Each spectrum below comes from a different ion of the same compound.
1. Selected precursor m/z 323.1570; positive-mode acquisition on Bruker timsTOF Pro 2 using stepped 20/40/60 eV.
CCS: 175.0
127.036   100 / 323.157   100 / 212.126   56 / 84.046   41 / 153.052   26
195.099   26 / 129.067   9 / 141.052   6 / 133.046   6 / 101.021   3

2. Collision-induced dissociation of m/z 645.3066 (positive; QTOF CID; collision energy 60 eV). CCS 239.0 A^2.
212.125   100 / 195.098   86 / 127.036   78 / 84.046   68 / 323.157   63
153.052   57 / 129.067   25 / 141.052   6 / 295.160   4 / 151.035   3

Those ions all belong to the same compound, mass 322.1497 from 323.1570 as [M+H]+; 322.1497 from 645.3066 as [2M+H]+.
formula: C17H20F2N2O2
fragments: from the [M+H]+ precursor, 212.126 C12H16F2N+; 195.099 C12H13F2+; 153.052 C9H7F2+; 127.036 C7H5F2+; 84.046 C4H6NO+
smiles: O=C1CCC(C(=O)NCC2(c3c(F)cccc3F)CCCC2)N1
name: N-{[1-(2,6-difluorophenyl)cyclopentyl]methyl}-5-oxopyrrolidine-2-carboxamide
